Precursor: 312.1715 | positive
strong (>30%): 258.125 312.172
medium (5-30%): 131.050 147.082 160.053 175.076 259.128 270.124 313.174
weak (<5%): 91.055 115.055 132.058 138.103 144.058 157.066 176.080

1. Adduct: [M+H]+
2. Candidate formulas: C11H21N9S (+0.5 ppm), C18H21N3O2 (+2.7 ppm), C15H22F5N (-9.7 ppm); 25 CHNOPSFCl formulas within 10 ppm
3. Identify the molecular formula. C18H21N3O2
4. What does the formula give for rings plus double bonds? 10
5. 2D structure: COc1cccc(C2CC2C(=O)Nc2cnn(C3CCC3)c2)c1
6. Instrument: Bruker timsTOF Pro 2
7. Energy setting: 20/40/60 eV combined
8. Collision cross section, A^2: 190.4
